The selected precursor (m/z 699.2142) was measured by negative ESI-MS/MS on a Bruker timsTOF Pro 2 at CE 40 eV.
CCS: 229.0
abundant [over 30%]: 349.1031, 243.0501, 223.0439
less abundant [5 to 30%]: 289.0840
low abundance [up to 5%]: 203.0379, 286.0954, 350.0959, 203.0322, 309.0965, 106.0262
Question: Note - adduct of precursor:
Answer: [2M-H]-
Question: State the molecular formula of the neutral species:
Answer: C15H13F3N6O
Question: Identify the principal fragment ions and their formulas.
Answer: 349.1031 C15H12F3N6O-, 243.0501 C9H6F3N4O-, 223.0439 C9H5F2N4O-
Question: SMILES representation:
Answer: FC(F)(F)C1(c2nc(-c3ncc[nH]3)no2)CCN(c2ccccn2)C1
